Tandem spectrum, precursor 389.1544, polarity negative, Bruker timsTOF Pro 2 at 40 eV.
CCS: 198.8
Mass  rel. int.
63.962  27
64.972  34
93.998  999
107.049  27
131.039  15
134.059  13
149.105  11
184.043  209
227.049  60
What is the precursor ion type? [M-H]-
Q: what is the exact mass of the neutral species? 390.1613
Which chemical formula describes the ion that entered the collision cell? C20H25N2O4S-
Assign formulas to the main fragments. 227.049 C9H11N2O3S-; 184.043 C8H10NO2S-; 93.998 CH4NO2S-
What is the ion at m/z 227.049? C9H11N2O3S-
Product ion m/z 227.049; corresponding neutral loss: C11H14O
MolecularFormula: C20H26N2O4S
What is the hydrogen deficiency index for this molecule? 9
Structural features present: amide, sulfonamide, benzene ring
Best-matching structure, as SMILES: CCCOc1ccc(CNC(=O)c2cc(S(=O)(=O)NC)ccc2C)c(C)c1
Known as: 2-methyl-N-[(2-methyl-4-propoxyphenyl)methyl]-5-(methylsulfamoyl)benzamide
